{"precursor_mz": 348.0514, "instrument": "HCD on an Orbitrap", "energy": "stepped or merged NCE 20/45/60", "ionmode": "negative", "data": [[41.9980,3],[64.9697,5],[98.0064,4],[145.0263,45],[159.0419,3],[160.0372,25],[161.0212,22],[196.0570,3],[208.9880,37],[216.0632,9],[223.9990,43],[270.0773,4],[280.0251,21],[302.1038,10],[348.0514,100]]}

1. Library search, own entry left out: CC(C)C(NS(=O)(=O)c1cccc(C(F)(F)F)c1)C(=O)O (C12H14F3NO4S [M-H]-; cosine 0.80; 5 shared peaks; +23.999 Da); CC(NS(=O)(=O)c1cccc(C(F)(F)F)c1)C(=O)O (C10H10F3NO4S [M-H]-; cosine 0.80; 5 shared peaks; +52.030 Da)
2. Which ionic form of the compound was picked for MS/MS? [M-H]-
3. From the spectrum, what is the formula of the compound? C14H14F3NO4S
4. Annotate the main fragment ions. 145.0263 C7H4F3-; 64.9697 HO2S-
5. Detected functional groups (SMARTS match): alcohol; sulfonamide; benzene ring; furan; trifluoromethyl
6. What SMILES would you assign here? CC(O)(CNS(=O)(=O)c1ccc(C(F)(F)F)cc1)c1ccco1
